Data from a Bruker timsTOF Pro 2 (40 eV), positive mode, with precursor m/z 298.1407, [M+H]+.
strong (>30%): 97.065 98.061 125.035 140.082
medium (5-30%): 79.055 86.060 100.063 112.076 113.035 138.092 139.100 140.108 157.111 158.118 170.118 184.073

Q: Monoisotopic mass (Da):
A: 297.1325
Q: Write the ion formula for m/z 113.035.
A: C4H5N2O2+
Q: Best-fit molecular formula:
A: C13H19N3O5
Q: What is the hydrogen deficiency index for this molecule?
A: 6
Q: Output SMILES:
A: Cc1nn(CC(=O)N2CCOC(C3CCCO3)C2)c(=O)o1
